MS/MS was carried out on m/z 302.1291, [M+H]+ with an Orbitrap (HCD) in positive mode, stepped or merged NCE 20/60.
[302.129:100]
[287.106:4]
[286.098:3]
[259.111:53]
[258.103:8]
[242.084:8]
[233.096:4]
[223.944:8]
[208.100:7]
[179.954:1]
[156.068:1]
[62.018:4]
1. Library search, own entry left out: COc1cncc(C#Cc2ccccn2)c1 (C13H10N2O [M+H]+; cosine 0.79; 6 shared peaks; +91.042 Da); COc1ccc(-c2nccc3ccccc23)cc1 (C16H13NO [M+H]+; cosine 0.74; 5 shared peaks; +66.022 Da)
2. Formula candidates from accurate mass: C19H15N3O (+1.0 ppm), C11H16F5N3O (+1.6 ppm), C9H24N3O4PS (-2.3 ppm), C10H24ClN3O3S (-2.9 ppm), C10H21ClFN3O4 (+4.5 ppm); 17 CHNOPSFCl formulas within 5 ppm
3. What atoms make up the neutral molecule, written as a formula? C19H15N3O
4. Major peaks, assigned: 287.106 C18H13N3O+, 258.103 C17H12N3+, 242.084 C17H10N2+
5. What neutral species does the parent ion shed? CH3 (a methyl radical) to 287.106
6. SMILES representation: COc1cccc(-c2cc(-c3ccccc3)nc(N)c2C#N)c1
